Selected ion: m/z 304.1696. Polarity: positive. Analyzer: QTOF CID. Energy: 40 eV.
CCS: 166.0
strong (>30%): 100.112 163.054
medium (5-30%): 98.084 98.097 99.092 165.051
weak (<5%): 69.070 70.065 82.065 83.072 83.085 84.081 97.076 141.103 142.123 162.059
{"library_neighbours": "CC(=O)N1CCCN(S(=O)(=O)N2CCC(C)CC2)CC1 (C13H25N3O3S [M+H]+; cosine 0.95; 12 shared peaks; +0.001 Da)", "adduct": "[M+H]+", "formula": "C13H25N3O3S", "fragments": "100.112 C6H14N+, 99.092 C5H11N2+, 98.097 C6H12N+, 98.084 C5H10N2+, 82.065 C5H8N+, 70.065 C4H8N+", "smiles": "CC(=O)N1CCCN(S(=O)(=O)N2CCCC(C)C2)CC1", "name": "1-{4-[(3-methylpiperidin-1-yl)sulfonyl]-1,4-diazepan-1-yl}ethan-1-one"}
